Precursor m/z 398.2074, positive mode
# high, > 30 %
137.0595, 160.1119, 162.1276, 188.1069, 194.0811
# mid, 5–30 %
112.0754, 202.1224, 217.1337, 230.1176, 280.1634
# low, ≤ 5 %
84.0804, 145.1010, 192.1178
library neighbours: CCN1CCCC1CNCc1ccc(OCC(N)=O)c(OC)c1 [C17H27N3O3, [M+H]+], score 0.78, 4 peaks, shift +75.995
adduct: [M+H]+
candidate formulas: C22H27N3O4 (-0.1 ppm), C12H25F2N9O4 (+0.9 ppm), C15H33ClN5O3P (-2.1 ppm); 36 CHNOPSFCl formulas within 5 ppm
formula: C22H27N3O4
fragments: 194.0811 C10H12NO3+, 188.1069 C12H14NO+, 162.1276 C11H16N+, 160.1119 C11H14N+, 137.0595 C8H9O2+
smiles: COc1cc(CNC(=O)N2CCCC2Cc2ccccc2)ccc1OCC(N)=O
instrument: Orbitrap ID-X
collision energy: NCE 30%
